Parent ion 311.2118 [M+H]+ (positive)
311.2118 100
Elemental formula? C20H26N2O. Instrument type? Orbitrap ID-X. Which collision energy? NCE 20%.
